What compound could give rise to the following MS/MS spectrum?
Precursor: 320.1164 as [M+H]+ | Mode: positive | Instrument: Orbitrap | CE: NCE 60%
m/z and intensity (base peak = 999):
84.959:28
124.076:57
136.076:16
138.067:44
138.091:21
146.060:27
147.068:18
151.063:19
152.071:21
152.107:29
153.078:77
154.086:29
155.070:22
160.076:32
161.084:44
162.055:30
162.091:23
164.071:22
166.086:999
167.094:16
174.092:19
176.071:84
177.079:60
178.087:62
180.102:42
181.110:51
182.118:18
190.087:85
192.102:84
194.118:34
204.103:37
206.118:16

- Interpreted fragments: 192.102 C11H14NO2+; 190.087 C11H12NO2+; 166.086 C9H12NO2+
- What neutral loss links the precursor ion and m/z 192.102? C2H8O4S
- what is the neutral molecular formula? C13H21NO6S
- Proposed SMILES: CCN(CC(O)CS(=O)(=O)O)c1cc(OC)cc(OC)c1
- Compound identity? DAOS
